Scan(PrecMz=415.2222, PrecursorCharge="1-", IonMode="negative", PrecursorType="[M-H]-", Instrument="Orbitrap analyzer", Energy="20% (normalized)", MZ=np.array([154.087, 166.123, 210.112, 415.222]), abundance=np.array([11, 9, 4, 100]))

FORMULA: C23H32N2O5
NAME: Ramipril (Altace)
SMILES: CCOC(=O)C(CCc1ccccc1)NC(C)C(=O)N1C(C(=O)O)CC2CCCC21
